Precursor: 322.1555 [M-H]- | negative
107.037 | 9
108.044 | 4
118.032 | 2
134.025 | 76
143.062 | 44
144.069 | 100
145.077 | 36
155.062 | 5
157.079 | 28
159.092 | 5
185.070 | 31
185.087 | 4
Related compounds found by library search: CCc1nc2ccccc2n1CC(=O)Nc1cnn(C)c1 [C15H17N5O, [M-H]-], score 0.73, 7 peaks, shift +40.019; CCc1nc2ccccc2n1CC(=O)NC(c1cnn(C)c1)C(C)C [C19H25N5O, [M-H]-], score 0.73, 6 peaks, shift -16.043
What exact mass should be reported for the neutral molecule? 323.1634
Candidate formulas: C11H25N5O4S (+0.2 ppm), C14H22ClN7 (+0.8 ppm), C19H21N3O2 (-1.9 ppm), C13H26ClN3O4 (+4.9 ppm), C16H22FN3O3 (-5.4 ppm); 27 CHNOPSFCl formulas within 10 ppm
Proposed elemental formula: C19H21N3O2
Substructures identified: amide, benzene ring, imidazole
SMILES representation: CCOc1ccccc1NC(=O)Cn1c(CC)nc2ccccc21
MS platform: Bruker timsTOF Pro 2
Energy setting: 40 eV
Collision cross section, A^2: 177.6
